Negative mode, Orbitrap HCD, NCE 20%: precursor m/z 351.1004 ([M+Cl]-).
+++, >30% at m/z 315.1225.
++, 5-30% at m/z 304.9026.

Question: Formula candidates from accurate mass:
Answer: C18H20O5 (-0.2 ppm), C9H22FN4O5P (-0.6 ppm), C9H14F2N10O (-3.2 ppm), C11H17F5N4O (-4.0 ppm); 24 CHNOPSFCl formulas within 5 ppm
Question: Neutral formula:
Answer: C18H20O5
Question: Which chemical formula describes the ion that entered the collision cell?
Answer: C18H20ClO5-
Question: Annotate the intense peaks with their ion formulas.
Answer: 315.1225 C18H19O5-
Question: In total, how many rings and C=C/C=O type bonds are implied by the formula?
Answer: 9
Question: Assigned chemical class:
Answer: Chalcones and dihydrochalcones
Question: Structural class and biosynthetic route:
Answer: Shikimates and Phenylpropanoids > Flavonoids > Chalcones
Question: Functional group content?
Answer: ketone, phenol, methoxy, benzene ring
Question: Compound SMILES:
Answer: COc1cc(OC)c(CCC(=O)c2ccc(O)cc2)c(OC)c1
Question: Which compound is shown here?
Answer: Loureirin B
